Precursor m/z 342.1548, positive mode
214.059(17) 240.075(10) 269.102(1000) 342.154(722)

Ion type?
[M+H]+
Empirical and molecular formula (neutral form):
C15H18F3N5O
Product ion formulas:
269.102 C12H12F3N4+
Groups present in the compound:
amide, tertiary amine, nitrile, pyridine, piperazine, trifluoromethyl
Translate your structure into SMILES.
CCNC(=O)CN1CCN(c2nc(C(F)(F)F)ccc2C#N)CC1
Which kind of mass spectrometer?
Bruker timsTOF Pro 2
Collision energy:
20 eV
Collision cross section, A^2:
183.2
